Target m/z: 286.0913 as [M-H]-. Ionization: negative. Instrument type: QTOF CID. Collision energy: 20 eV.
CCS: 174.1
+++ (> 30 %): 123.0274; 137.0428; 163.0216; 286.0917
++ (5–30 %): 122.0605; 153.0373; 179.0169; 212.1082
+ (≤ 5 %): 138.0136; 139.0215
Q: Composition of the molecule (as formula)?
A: C16H17NO2S
Q: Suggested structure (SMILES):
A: COc1cccc(NC(=O)CSc2ccc(C)cc2)c1
Q: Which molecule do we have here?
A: N-(3-methoxyphenyl)-2-[(4-methylphenyl)sulfanyl]acetamide
